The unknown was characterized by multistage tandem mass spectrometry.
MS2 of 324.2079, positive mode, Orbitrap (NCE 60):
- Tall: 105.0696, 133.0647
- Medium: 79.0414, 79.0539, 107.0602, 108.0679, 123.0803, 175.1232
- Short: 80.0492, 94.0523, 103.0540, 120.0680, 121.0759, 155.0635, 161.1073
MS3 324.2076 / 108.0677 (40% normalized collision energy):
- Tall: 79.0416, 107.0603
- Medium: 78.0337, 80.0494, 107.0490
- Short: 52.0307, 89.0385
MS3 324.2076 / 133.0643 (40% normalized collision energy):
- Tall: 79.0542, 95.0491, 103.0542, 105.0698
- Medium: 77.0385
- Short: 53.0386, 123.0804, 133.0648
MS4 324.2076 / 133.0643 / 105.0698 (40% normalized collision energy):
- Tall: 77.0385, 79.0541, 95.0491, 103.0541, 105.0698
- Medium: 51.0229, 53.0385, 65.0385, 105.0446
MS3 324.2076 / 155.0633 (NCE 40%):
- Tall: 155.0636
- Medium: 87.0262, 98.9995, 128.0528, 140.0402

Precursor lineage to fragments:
C20H26N3O+, minus C14H18NO gives C6H8N2+
C20H26N3O+, minus C11H17N3 gives C9H9O+, minus CO gives C8H9+
- Precursor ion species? [M+H]+
- Elemental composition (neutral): C20H25N3O
- 2D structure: Cc1ccc(C)c(C(=O)NCC2CCN(c3ccncc3)CC2)c1
